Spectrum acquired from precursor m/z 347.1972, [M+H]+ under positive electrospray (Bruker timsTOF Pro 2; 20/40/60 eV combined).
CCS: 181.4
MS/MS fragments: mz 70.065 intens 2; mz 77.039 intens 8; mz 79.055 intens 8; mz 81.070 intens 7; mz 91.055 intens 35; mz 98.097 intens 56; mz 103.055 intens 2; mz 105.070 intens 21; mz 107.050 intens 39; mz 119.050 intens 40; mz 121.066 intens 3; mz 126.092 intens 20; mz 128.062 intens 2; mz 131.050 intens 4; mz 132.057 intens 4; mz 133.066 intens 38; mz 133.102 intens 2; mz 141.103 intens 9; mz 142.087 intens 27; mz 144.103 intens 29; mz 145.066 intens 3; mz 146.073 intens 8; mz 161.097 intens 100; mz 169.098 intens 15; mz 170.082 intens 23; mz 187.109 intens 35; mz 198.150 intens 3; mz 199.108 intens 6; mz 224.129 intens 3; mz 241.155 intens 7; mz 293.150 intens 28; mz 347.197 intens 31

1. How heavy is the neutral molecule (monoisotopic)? 346.1893
2. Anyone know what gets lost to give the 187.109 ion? C11H12O
3. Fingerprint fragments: 91.055 = benzyl/tropylium
4. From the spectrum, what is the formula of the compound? C19H26N2O4
5. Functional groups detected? carboxylic acid, urea, benzene ring, piperidine
6. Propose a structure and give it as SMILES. CC1CC(C(=O)O)CN(C(=O)NCc2ccccc2OCC2CC2)C1
